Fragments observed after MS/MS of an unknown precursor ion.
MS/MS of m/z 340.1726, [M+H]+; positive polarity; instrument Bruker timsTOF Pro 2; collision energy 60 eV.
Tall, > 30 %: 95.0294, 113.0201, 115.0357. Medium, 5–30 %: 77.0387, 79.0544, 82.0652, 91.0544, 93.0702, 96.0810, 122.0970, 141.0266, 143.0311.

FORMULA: C18H23F2NO3
GROUPS: amide; alcohol; benzene ring; piperidine; aryl fluoride
SMILES: O=C(COc1cc(F)cc(F)c1)N1CCC(O)C(C2CCCC2)C1
